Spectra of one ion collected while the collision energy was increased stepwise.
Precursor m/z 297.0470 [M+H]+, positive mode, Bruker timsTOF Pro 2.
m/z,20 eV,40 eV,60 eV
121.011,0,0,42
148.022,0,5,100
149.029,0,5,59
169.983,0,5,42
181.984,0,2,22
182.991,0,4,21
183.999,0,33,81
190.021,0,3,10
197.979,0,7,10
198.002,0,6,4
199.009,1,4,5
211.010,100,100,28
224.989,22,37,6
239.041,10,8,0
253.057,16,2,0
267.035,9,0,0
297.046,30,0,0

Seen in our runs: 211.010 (C9H8ClN2S+) tops the low-energy scan, 148.022 (C8H6NS+) tops the high-energy scan.
{"fragments": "253.057 C12H14ClN2S+, 224.989 C9H6ClN2OS+, 211.010 C9H8ClN2S+, 183.999 C8H7ClNS+, 181.984 C8H5ClNS+, 169.983 C7H5ClNS+, 149.029 C8H7NS+, 148.022 C8H6NS+", "formula": "C13H13ClN2O2S", "smiles": "Cc1ccc(Cl)c2sc(NC(=O)C3(C)COC3)nc12", "name": "N-(7-chloro-4-methyl-1,3-benzothiazol-2-yl)-3-methyloxetane-3-carboxamide"}
